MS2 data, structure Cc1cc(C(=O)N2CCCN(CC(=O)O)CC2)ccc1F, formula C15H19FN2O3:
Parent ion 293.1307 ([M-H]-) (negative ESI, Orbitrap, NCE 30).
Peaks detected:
41.998  3 = CNO-, 56.050  2 = C3H6N-, 109.045  38 = C7H6F-, 152.051  7, 249.140  100 = C14H18FN2O-, 293.130  22 = C15H18FN2O3-
